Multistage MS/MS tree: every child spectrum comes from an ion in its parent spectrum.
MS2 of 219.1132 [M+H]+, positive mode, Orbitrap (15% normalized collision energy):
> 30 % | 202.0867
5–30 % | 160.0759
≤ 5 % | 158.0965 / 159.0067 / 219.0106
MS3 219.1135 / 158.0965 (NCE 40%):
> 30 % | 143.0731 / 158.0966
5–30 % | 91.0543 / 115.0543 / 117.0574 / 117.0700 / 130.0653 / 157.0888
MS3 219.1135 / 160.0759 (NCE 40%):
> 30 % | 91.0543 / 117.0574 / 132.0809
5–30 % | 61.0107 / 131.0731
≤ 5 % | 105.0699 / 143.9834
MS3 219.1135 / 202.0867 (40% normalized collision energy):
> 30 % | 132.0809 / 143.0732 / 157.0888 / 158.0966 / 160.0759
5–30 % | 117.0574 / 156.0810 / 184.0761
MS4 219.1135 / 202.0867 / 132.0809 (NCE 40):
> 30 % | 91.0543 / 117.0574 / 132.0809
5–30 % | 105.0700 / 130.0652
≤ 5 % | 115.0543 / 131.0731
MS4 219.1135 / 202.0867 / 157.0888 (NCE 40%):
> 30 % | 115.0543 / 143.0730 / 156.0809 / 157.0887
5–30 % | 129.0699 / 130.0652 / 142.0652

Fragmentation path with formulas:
C12H15N2O2+, minus CH3NO2 gives C11H12N+
C12H15N2O2+, minus C2H5NO gives C10H10NO+
C12H15N2O2+, minus H3N gives C12H12NO2+, minus C3H2O2 gives C9H10N+
C12H15N2O2+, minus H3N gives C12H12NO2+, minus CHO2 gives C11H11N+
1. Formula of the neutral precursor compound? C12H14N2O2
2. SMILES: Cn1cc(CC(N)C(=O)O)c2ccccc21
3. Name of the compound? 1-Methyl-L-tryptophan
